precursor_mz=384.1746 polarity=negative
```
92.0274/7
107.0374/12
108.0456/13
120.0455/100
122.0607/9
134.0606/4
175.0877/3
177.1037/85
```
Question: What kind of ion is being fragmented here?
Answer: [M+HCOO]-
Question: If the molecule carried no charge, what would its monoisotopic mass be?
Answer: 339.1758
Question: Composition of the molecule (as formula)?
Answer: C17H23F2N3O2
Question: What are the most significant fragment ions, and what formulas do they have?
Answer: 177.1037 C10H13N2O-; 134.0606 C8H8NO-; 122.0607 C7H8NO-; 120.0455 C7H6NO-; 108.0456 C6H6NO-; 107.0374 C6H5NO-
Question: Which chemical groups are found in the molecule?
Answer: phenol; aniline nitrogen; urea; benzene ring; piperazine
Question: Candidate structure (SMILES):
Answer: O=C(NC1CCCC(F)(F)C1)N1CCN(c2cccc(O)c2)CC1
Question: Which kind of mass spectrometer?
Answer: Bruker timsTOF Pro 2
Question: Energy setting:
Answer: 60 eV
Question: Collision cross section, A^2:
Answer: 183.3
